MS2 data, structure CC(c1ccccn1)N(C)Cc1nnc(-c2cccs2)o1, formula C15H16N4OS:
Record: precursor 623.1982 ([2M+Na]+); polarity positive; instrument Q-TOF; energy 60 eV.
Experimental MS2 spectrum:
106.0655 298
149.1079 999
171.0240 32
323.0933 661
